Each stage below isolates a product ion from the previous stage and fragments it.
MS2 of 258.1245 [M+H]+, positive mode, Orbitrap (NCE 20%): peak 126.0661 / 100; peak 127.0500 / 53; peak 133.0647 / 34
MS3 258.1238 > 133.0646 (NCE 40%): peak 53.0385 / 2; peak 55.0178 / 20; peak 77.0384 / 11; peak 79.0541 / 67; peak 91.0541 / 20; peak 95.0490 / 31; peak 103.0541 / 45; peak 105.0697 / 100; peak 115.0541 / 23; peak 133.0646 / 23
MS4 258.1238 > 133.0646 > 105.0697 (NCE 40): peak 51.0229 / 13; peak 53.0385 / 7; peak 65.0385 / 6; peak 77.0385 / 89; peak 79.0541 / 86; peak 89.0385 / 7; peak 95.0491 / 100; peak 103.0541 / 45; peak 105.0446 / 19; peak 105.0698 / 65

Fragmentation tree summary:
C14H16N3O2+ -(C5H7N3O)-> C9H9O+ -(CO)-> C8H9+
Neutral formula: C14H15N3O2
Structure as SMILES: Cn1cnc(C(=O)NC2c3ccccc3CC2O)c1
